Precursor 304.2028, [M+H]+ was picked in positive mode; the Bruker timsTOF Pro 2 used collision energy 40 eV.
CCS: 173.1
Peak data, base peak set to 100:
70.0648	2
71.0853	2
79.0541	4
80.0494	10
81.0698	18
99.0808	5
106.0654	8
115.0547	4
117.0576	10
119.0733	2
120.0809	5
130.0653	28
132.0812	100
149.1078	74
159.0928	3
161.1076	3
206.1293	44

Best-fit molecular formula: C17H25N3O2
Write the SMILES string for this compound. CC(C)CCC(=O)NCC(=O)N1CCCC1c1cccnc1
